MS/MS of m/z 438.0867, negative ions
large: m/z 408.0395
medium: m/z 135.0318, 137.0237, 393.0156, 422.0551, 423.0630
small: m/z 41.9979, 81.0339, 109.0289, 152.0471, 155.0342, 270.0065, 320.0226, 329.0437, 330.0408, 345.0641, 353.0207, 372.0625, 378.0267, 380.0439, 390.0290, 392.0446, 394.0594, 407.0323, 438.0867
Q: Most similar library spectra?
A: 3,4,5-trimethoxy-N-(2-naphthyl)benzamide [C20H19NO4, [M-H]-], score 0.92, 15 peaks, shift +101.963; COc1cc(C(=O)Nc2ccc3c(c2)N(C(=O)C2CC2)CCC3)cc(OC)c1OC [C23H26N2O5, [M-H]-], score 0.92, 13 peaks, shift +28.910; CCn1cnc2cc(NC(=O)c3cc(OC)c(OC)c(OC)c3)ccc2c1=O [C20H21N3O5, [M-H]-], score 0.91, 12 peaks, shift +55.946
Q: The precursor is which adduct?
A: [M-H]-
Q: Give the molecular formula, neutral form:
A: C22H18ClN3O5
Q: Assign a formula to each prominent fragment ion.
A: 423.0630 C21H14ClN3O5-, 422.0551 C21H13ClN3O5-, 408.0395 C20H11ClN3O5-, 407.0323 C20H10ClN3O5-, 394.0594 C20H13ClN3O4-
Q: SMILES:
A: COc1cc(C(=O)Nc2ccc(Cl)c(-c3nc4ncccc4o3)c2)cc(OC)c1OC
Q: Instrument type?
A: Orbitrap ID-X
Q: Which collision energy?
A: 45% (normalized)
